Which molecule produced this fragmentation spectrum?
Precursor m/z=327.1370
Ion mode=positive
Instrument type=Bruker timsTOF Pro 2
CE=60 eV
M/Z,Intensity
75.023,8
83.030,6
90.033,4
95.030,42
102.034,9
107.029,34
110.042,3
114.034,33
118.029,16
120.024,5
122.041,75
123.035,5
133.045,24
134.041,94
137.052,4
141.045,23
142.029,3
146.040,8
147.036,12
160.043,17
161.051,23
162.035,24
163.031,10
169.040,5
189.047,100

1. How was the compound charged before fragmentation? [M+H]+
2. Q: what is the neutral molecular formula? C16H15FN6O
3. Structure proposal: Cn1c(NC(=O)c2cnn(-c3ccccc3F)c2)nnc1C1CC1
